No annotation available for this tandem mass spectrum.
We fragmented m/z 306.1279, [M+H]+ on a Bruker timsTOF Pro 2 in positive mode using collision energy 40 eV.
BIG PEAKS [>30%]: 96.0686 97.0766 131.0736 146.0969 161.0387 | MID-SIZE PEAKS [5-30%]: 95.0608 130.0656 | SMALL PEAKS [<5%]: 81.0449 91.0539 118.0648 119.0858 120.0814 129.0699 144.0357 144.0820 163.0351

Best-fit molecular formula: C15H19N3O2S
Canonical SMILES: Cc1ccc2c(c1)CCCN2S(=O)(=O)c1c(C)n[nH]c1C
